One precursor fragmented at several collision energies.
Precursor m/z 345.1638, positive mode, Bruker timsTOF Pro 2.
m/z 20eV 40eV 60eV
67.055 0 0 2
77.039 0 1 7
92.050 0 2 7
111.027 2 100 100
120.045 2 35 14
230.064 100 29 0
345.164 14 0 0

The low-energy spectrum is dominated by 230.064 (C13H12NOS+), the high-energy spectrum by 111.027 (C6H7S+).
Q: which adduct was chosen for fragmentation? [M+H]+. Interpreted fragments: 230.064 C13H12NOS+; 120.045 C7H6NO+; 111.027 C6H7S+. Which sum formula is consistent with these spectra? C19H24N2O2S. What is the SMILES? c1cc(C(=O)N(C)C2CCOCC2)ccc1NCc1ccsc1C.
